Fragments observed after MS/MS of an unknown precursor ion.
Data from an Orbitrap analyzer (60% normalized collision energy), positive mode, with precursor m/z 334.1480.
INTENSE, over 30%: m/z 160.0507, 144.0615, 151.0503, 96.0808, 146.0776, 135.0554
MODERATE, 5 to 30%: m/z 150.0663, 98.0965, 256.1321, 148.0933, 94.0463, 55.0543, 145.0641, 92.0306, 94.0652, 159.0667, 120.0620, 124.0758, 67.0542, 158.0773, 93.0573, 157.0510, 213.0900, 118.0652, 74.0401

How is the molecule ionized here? [M+H]+
Top-ranked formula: C16H17F2N5O
Inferred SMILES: FC(F)CN1CCC(c2nc(-c3ccn4cncc4c3)no2)CC1
